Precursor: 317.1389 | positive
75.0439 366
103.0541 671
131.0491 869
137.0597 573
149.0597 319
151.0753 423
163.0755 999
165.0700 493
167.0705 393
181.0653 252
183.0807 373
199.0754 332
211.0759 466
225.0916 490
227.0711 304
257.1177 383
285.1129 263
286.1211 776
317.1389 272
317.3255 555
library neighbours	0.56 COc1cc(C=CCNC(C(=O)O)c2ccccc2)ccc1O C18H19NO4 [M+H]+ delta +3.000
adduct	[M+H]+
neutral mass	316.1311
candidate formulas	C9H22F2N6S2 (+0.3 ppm), C12H26Cl2N2O3 (-1.3 ppm), C9H22FN4O5P (+1.4 ppm), C18H20O5 (+1.7 ppm), C16H22F2O2S (+2.4 ppm); 23 CHNOPSFCl formulas within 5 ppm
formula	C18H20O5
class	Phenylpropanoids and polyketides / Stilbenes
np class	Shikimates and Phenylpropanoids / Stilbenoids / Monomeric stilbenes
name	Combretastatin A4
smiles	COc1ccc(C=Cc2cc(OC)c(OC)c(OC)c2)cc1O
reported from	Combretum erythrophyllum
instrument	Orbitrap ID-X
collision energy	merged NCE 20/30/60
